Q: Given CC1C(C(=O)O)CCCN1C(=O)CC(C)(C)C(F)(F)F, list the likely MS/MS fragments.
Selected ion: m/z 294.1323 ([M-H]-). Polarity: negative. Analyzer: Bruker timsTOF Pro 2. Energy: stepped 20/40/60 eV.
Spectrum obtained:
m/e;intensity
68.9961;0.26
142.0872;0.75
168.0643;0.02
250.1427;1.00
294.1325;0.75
CCS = 168.2
